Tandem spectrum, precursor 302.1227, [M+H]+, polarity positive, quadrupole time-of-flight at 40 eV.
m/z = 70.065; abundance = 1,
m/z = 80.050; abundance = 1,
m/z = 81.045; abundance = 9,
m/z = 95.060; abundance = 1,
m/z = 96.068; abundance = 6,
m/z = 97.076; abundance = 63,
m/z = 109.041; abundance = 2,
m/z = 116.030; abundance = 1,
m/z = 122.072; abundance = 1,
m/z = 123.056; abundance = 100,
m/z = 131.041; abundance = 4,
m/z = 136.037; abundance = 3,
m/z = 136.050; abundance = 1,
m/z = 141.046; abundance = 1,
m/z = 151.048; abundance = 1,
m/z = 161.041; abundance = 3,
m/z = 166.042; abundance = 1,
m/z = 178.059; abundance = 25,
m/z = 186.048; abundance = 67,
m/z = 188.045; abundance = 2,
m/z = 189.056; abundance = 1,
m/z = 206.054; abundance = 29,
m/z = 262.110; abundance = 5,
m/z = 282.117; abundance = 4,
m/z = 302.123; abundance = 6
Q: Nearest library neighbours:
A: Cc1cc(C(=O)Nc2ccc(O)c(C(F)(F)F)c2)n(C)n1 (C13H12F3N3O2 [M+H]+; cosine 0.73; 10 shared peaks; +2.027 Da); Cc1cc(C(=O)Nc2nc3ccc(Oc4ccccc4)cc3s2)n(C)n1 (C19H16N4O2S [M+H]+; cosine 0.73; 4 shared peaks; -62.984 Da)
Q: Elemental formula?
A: C12H14F3N5O
Q: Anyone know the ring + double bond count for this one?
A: 7
Q: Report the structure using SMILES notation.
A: Cc1cc(C(=O)Nc2c(C)c(C(F)(F)F)nn2C)n(C)n1
